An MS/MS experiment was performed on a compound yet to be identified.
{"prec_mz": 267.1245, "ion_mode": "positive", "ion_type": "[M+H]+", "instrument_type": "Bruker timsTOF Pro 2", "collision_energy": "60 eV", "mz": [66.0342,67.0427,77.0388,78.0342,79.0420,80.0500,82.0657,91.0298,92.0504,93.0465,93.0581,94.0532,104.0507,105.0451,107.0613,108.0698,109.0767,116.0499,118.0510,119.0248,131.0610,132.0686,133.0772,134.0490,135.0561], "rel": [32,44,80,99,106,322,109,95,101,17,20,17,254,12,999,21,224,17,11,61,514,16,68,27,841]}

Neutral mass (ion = [M+H]+): 267.1245 - 1.0073 = 266.1172 Da.
Formula: C15H14N4O, +1.7 ppm, RDBE 11 (one of 19 candidates at 10 ppm).
Explained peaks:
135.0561 C7H7N2O+, loss of C8H8N2
131.0610 C8H7N2+, loss of C7H8N2O
109.0767 C6H9N2+, loss of C9H6N2O
107.0613 C6H7N2+, loss of C9H8N2O
92.0504 C6H6N+, loss of C9H9N3O
80.0500 C5H6N+, loss of C10H9N3O
79.0420 C5H5N+, loss of C10H10N3O
Proposed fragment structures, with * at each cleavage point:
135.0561 *C(=O)Nc1cccnc1C
131.0610 *Cc1c[nH]c2ncccc12
109.0767 *Nc1cccnc1C
107.0613 *Nc1cccnc1C
So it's Cc1ncccc1NC(=O)Cc1c[nH]c2ncccc12, which fits C15H14N4O.
